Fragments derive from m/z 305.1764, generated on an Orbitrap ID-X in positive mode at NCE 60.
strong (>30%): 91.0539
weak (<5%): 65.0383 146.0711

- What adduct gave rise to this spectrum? [M+H]+
- Formula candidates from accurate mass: C19H20N4 (+1.1 ppm), C16H21FN4O (-2.7 ppm), C8H23ClF2N8 (-3.6 ppm), C18H25ClN2 (-4.9 ppm); 9 CHNOPSFCl formulas within 5 ppm
- Give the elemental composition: C19H20N4
- Proposed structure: N#Cc1ccc(N2CC3CN(Cc4ccccc4)CC3C2)nc1
